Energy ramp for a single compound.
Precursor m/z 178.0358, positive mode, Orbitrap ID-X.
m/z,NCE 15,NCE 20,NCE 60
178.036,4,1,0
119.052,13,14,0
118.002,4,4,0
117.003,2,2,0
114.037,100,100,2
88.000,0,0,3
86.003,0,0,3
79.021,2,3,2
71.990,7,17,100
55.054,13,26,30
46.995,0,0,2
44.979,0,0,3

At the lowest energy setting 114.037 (C5H8NS+) is the base peak; at the highest, 71.990 (C2H2NS+) is.
Which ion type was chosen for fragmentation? [M+H]+. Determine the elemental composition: C6H11NOS2. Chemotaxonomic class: Sulfoxides. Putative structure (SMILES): C[S+]([O-])CCCCN=C=S. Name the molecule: 4-Methylsulfinylbutyl isothiocyanate.
